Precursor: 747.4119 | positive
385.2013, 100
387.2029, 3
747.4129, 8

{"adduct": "[2M+Na]+", "formula": "C22H26N4O", "instrument": "Bruker timsTOF Pro 2", "collision_energy": "stepped 20/40/60 eV", "ccs": "270.1"}
